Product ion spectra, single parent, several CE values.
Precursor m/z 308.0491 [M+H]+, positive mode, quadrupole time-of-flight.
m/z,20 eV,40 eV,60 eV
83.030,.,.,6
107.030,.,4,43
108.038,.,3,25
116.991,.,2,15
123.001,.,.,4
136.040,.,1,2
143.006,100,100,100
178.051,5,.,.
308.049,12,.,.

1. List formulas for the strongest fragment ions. 143.006 C7H5ClF+; 108.038 C7H5F+; 107.030 C7H4F+
2. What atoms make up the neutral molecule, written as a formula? C15H11ClFNO3
3. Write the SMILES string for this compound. O=C1COc2cccc(OCc3cccc(F)c3Cl)c2N1
4. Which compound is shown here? 5-[(2-chloro-3-fluorophenyl)methoxy]-3,4-dihydro-2H-1,4-benzoxazin-3-one
